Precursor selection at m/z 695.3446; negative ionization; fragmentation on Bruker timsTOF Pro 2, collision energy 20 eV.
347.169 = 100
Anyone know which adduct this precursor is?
[2M-H]-
Mass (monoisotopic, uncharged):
348.1762
What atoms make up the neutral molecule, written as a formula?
C18H22F2N4O
Major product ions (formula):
347.169 C18H21F2N4O-
